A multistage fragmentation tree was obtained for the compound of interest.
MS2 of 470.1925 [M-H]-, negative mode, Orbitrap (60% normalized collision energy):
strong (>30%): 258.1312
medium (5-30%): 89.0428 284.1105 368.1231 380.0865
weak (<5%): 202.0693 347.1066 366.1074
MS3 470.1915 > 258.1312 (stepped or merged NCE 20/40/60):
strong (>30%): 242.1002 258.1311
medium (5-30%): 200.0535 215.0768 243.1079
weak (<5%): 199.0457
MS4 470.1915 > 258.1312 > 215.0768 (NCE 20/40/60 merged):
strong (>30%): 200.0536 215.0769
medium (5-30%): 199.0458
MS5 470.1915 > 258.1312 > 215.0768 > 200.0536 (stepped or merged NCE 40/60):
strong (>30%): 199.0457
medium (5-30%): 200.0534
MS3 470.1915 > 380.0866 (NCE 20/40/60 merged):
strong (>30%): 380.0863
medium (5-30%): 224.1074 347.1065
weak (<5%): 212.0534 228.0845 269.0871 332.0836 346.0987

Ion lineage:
C27H33ClNO2S- -(C11H13ClO2)-> C16H20NS- -(C3H7)-> C13H13NS- -(CH3)-> C12H10NS-
C27H33ClNO2S- -(C5H14O)-> C22H19ClNOS-
Formula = C27H34ClNO2S
Smiles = CC(C)c1ccc2c(c1)c(SC(C)(C)C)c(CC(C)(C)C(=O)O)n2Cc1ccc(Cl)cc1
